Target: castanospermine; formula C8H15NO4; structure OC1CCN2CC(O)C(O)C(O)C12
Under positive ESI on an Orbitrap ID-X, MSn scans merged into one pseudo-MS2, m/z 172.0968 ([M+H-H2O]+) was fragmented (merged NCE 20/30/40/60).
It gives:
m/z 44.0495   13 (C2H6N+); 55.0541   12 (C4H7+); 67.0541   32 (C5H7+); 72.0443   11 (C3H6NO+); 86.0599   17 (C4H8NO+); 108.0807   13 (C7H10N+); 109.1012   31; 112.0755   14 (C6H10NO+); 136.0754   15 (C8H10NO+); 154.0863   22 (C8H12NO2+); 172.0971   100 (C8H14NO3+)
